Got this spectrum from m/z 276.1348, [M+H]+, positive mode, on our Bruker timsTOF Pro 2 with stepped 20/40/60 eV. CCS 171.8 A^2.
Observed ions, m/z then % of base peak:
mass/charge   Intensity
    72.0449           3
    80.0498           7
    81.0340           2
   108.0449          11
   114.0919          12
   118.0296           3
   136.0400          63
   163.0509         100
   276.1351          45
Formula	C14H17N3O3
Smiles	CC(C)NC(=O)CCOC(=O)c1ccn2cncc2c1
Name	2-[(propan-2-yl)carbamoyl]ethyl imidazo[1,5-a]pyridine-7-carboxylate
